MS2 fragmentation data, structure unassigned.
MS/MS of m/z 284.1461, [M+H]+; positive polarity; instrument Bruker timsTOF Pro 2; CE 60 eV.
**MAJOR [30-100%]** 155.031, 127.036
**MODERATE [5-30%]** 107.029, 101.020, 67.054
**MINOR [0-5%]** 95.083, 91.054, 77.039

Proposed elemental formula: C15H19F2NO2
Output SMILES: C1CC(O)CC(CNC(=O)c2cc(C)c(F)cc2F)C1
